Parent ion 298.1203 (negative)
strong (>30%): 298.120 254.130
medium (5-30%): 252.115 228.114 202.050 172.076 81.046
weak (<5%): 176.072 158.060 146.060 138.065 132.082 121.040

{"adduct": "[M-H]-", "formula": "C16H17N3O3", "fragments": "254.130 C15H16N3O-; 252.115 C15H14N3O-; 228.114 C13H14N3O-; 202.050 C11H8NO3-; 172.076 C11H10NO-", "groups": "carboxylic acid; amide; benzene ring; pyrazole", "smiles": "c1cc(C2CC2C(=O)O)ccc1NC(=O)Cn1cc(C)cn1", "instrument": "Bruker timsTOF Pro 2", "collision_energy": "20 eV", "ccs": "181.4"}
